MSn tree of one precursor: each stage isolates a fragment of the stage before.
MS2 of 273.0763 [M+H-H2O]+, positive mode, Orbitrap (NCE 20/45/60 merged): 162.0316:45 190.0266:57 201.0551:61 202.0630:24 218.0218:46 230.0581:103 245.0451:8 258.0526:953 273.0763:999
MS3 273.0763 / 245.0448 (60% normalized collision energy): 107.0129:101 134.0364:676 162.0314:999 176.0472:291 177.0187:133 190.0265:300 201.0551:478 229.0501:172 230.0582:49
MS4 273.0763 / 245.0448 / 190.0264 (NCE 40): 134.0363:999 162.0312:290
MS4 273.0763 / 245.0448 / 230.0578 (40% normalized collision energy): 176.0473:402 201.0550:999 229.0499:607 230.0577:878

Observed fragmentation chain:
C15H13O5+, minus C2H4 gives C13H9O5+, minus C3H3O gives C10H6O4+
{"formula": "C15H14O6", "class": "Naphthopyranones", "np_class": "Polyketides / Naphthalenes", "smiles": "COc1cc(O)cc2cc3c(c(O)c12)C(=O)CC(C)(O)O3", "name": "O8-Demethylfonsecin B", "main_family": "Trichocomaceae"}
